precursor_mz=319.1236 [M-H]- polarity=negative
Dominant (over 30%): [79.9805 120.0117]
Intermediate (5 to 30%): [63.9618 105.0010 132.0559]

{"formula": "C15H20N4O2S", "fragments": "105.0010 C3H5O2S-, 79.9805 H2NO2S-, 63.9618 O2S-", "smiles": "Cc1ccc(C#N)c(N2CCCC(NS(=O)(=O)C3CC3)C2)n1", "name": "N-[1-(3-cyano-6-methylpyridin-2-yl)piperidin-3-yl]cyclopropanesulfonamide", "instrument": "Orbitrap ID-X", "collision_energy": "NCE 60"}
